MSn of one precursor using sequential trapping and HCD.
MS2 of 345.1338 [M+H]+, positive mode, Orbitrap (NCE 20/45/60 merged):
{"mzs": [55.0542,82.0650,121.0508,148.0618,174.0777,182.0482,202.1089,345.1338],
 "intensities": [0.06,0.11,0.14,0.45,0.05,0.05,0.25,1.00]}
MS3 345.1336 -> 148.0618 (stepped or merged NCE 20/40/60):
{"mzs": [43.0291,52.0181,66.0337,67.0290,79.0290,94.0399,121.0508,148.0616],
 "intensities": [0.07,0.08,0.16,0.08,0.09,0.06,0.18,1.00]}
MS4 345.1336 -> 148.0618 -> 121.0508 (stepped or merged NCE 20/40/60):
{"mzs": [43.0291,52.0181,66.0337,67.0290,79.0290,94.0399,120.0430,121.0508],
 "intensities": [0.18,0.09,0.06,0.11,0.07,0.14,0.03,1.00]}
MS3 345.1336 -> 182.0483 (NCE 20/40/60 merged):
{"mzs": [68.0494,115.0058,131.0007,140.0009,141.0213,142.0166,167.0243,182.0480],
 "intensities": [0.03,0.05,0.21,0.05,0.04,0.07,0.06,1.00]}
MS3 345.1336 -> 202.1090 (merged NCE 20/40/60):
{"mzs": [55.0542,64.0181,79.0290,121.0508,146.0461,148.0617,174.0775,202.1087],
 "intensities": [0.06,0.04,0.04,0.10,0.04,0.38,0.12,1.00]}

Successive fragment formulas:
C15H18ClN8+ -(C9H12ClN3)-> C6H6N5+ -(CHN)-> C5H5N4+
C15H18ClN8+ -(C7H9N5)-> C8H9ClN3+
C15H18ClN8+ -(C5H6ClN3)-> C10H12N5+
{"formula": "C15H17ClN8", "smiles": "c1nc(N(C)C2CCN(c3ccc4nncn4n3)CC2)ncc1Cl"}
